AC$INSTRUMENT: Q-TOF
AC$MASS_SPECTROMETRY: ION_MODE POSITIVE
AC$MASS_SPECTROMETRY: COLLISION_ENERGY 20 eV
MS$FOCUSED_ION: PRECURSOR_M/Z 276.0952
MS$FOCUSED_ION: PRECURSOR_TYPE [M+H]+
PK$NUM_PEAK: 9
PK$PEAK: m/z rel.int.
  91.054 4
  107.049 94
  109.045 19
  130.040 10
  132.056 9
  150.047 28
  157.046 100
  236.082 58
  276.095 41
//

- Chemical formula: C14H11F2N3O
- Annotated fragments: 236.082 C14H10N3O+; 157.046 C8H7F2O+; 132.056 C7H6N3+; 130.040 C7H4N3+; 109.045 C7H6F+; 107.049 C7H7O+; 91.054 C7H7+
- Structure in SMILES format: c1ccc(CNc2ccc(C#N)cn2)c(OC(F)F)c1
- Molecule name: 6-({[2-(difluoromethoxy)phenyl]methyl}amino)pyridine-3-carbonitrile
